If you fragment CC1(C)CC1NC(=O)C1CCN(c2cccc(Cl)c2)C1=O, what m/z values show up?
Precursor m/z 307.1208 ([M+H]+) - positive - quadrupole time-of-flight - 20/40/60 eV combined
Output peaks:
307.121	14,
289.111	15,
251.059	13,
239.059	52,
222.033	100,
221.048	21,
194.037	52,
187.064	2,
166.042	12,
166.006	3,
159.068	2,
138.011	18,
131.073	9,
130.066	15,
111.000	12,
86.097	27
